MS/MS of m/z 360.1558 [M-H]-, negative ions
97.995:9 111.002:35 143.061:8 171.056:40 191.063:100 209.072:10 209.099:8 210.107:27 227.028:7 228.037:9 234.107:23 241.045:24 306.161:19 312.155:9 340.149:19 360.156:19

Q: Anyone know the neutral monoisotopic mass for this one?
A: 361.1624
Q: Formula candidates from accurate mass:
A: C19H24FN3OS (+1.8 ppm), C11H20FN9O4 (+2.3 ppm), C11H23N9O3S (-3.8 ppm), C12H28ClN3O7 (+4.1 ppm), C9H19F4N9O2 (+9.1 ppm); 66 CHNOPSFCl formulas within 10 ppm
Q: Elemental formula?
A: C19H24FN3OS
Q: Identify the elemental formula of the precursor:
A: C19H23FN3OS-
Q: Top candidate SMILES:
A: c1ccc(CCC(=O)Nc2nc(CN3CCC(C)CC3)cs2)c(F)c1
Q: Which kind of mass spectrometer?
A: Bruker timsTOF Pro 2
Q: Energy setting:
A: 40 eV
Q: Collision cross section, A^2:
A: 195.5
